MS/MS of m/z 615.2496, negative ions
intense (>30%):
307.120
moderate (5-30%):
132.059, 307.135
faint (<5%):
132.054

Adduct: [2M-H]-
Formula: C17H16N4O2
Smiles: c1ccc2nc(NC(=O)CCc3ccc(C(N)=O)cc3)[nH]c2c1
Name: 4-{2-[(1H-1,3-benzodiazol-2-yl)carbamoyl]ethyl}benzamide
Instrument: Bruker timsTOF Pro 2
Collision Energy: 20/40/60 eV combined
Ccs: 226.9
